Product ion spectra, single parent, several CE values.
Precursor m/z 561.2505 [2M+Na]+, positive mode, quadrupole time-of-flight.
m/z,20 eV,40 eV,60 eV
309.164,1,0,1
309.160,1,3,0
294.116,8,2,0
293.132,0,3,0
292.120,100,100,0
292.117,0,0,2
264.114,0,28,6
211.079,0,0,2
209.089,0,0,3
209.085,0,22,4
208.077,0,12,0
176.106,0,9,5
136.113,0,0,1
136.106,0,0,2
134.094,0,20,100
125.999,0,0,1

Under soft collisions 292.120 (C11H19N5NaOS+) leads; under hard collisions 134.094 (C7H13NNa+) leads.
Fragments: 292.120 C11H19N5NaOS+, 208.077 C9H15NNaOS+, 134.094 C7H13NNa+
Formula: C11H19N5OS
Name: N-cyclohexyl-N-methyl-2-[(1-methyl-1H-1,2,3,4-tetrazol-5-yl)sulfanyl]acetamide
Smiles: Cn1nnnc1SCC(=O)N(C)C1CCCCC1
